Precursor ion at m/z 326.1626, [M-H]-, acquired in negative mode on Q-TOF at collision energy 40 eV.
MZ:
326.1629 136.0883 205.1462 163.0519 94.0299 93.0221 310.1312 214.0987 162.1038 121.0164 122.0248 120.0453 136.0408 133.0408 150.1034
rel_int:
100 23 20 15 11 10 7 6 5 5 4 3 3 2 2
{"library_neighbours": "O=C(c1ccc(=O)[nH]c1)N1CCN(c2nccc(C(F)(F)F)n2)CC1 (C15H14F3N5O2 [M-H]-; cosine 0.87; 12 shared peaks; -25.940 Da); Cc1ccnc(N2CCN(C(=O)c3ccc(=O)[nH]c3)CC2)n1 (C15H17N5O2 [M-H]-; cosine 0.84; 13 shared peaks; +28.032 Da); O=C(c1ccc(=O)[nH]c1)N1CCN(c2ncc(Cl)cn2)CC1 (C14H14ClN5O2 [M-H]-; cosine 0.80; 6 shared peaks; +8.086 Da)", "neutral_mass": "327.1695", "candidate_formulas": "C17H21N5O2 (+1.1 ppm), C13H26FNO7 (+1.7 ppm), C12H22ClN9 (+3.7 ppm), C17H26FNO2S (+9.3 ppm); 30 CHNOPSFCl formulas within 10 ppm", "formula": "C17H21N5O2", "fragments": "310.1312 C16H16N5O2-; 205.1462 C11H17N4-; 163.0519 C8H7N2O2-; 136.0883 C7H10N3-; 94.0299 C5H4NO-", "groups": "amide, pyridine, piperazine, pyrimidine", "smiles": "CC(C)c1nccc(N2CCN(C(=O)c3ccc(=O)[nH]c3)CC2)n1"}
